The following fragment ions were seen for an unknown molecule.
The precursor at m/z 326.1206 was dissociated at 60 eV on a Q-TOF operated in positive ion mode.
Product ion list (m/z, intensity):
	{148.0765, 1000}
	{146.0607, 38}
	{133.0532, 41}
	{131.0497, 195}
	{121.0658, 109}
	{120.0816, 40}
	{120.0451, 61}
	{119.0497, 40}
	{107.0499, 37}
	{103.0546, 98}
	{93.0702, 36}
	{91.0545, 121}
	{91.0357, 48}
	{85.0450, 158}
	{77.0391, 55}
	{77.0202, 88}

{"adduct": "[M+H]+", "formula": "C16H17F2NO4", "smiles": "O=C(O)C1c2ccccc2OCCN1C(=O)CC1CC(F)(F)C1"}
